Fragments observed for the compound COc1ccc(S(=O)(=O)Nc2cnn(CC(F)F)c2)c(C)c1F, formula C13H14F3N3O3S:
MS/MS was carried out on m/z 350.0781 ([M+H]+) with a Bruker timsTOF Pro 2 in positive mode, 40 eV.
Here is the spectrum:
strong (>30%): 92.0311 120.0498 139.0559 96.0562 [C4H6N3+] 146.0529 [C5H6F2N3+] 155.0510 147.0606
medium (5-30%): 109.0449 [C7H6F+] 69.0456 [C3H5N2+] 203.0183 [C8H8FO3S+] 65.0201 [C2H3F2+] 124.0322 167.0624 350.0817
weak (<5%): 91.0545 [C7H7+] 105.0351
